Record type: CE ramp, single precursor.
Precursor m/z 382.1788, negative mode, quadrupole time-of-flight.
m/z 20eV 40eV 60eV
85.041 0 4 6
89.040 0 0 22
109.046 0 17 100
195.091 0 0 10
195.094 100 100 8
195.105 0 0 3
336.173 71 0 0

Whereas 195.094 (C10H12FN2O-) is the most intense fragment under gentle conditions, 109.046 (C7H6F-) prevails under harsh ones.
adduct: [M+HCOO]-
formula: C17H24FN3O3
smiles: Cc1ccc(C(=O)NCCNC(=O)NC(C)C2CCCO2)cc1F
